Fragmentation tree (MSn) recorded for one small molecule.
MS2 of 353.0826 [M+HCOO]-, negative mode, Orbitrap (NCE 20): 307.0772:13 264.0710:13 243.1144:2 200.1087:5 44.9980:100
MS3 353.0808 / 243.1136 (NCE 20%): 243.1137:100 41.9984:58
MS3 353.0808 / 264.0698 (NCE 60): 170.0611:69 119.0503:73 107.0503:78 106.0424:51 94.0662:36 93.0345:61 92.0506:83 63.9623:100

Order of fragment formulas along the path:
C15H17N2O6S-, minus CH2O4S gives C14H15N2O2-
C15H17N2O6S-, minus C2H3NO3 gives C13H14NO3S-
FORMULA	C14H16N2O4S
SMILES	CN1C(=O)NC2c3ccccc3OC13CCCS(=O)(=O)C23
